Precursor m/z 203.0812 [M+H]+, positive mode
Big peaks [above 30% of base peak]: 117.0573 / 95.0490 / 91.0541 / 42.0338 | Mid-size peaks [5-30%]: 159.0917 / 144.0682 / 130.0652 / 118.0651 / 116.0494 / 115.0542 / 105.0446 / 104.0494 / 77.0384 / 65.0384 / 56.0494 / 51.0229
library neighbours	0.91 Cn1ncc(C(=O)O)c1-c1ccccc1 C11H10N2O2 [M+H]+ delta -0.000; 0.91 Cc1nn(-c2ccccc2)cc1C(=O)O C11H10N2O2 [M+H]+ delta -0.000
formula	C11H10N2O2
fragments	159.0917 C10H11N2+; 144.0682 C9H8N2+; 77.0384 C6H5+
neutral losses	CO2 (carbon dioxide) to 159.0917
diagnostic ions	77.0384 = phenyl
rdbe	8
groups	carboxylic acid; benzene ring; pyrazole
smiles	Cn1nc(-c2ccccc2)cc1C(=O)O
instrument	Orbitrap ID-X
collision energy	60% (normalized)
